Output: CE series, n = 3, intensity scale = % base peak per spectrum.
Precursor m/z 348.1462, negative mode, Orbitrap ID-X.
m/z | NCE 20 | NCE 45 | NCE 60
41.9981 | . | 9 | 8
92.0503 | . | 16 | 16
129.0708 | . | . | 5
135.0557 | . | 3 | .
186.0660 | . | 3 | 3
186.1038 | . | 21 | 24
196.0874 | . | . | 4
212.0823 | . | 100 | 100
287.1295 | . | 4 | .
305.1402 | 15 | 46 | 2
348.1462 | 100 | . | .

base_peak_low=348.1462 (C19H18N5O2-); base_peak_high=212.0823 (C12H10N3O-)
ADDUCT	[M-H]-
FORMULA	C19H19N5O2
NAME	4-(carbamoylamino)-N-[3-(3,5-dimethylphenyl)-1H-pyrazol-5-yl]benzamide
SMILES	Cc1cc(C)cc(-c2cc(NC(=O)c3ccc(NC(N)=O)cc3)n[nH]2)c1
